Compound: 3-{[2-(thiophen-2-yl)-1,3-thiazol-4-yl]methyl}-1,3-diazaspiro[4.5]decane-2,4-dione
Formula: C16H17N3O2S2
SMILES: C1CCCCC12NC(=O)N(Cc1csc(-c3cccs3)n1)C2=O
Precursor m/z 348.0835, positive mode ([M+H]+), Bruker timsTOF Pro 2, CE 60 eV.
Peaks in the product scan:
(70.9953 100);(81.0699 13);(98.0967 20);(109.0112 7);(110.0062 90);(152.9829 25);(179.9940 96)
CCS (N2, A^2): 180.2
